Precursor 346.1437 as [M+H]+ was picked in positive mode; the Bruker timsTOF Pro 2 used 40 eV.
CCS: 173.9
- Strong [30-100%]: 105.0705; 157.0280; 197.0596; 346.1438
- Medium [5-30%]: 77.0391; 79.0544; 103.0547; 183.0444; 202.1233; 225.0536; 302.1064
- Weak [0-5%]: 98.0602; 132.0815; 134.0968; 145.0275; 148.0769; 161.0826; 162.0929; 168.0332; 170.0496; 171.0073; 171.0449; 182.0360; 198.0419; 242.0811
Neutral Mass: 345.1356
Precursor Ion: C17H21ClN5O+
Formula: C17H20ClN5O
Groups: lactam, aniline nitrogen, benzene ring, pyrimidine, aryl chloride
Smiles: Nc1ncnc(NCC2CC(=O)N(CCc3ccccc3)C2)c1Cl
